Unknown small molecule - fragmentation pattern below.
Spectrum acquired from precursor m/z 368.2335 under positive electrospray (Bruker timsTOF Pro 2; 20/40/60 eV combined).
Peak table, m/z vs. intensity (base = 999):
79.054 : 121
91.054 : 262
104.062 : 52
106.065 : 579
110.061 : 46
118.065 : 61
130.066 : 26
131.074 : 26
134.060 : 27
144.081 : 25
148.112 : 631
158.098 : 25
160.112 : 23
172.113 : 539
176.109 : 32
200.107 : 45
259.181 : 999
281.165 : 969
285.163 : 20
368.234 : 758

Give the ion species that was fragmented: [M+H]+. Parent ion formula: C22H30N3O2+. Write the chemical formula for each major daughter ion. 281.165 C18H21N2O+; 259.181 C16H23N2O+; 172.113 C12H14N+; 148.112 C10H14N+; 106.065 C7H8N+. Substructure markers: 91.054 = benzyl/tropylium. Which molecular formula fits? C22H29N3O2. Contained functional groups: amide; tertiary amine; benzene ring; pyridine; piperidine. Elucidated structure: Cc1cnccc1OC1CCN(C(C(=O)NC(C)C)c2ccccc2)CC1.
